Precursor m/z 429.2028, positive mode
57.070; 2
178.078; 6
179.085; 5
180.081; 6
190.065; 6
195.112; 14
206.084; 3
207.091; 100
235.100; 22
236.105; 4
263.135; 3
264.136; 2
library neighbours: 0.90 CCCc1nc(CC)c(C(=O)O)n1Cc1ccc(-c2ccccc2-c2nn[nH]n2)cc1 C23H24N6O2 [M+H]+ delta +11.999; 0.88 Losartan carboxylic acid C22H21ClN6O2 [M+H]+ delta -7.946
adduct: [M+H-H2O]+
formula: C24H26N6O3
fragments: 236.105 C14H12N4+; 207.091 C14H11N2+; 195.112 C10H15N2O2+
class: Biphenyls and derivatives
smiles: CCCc1nc(C(C)(C)O)c(C(=O)O)n1Cc1ccc(-c2ccccc2-c2nn[nH]n2)cc1
name: Olmesartan
instrument: Orbitrap ID-X
collision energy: 30% (normalized)
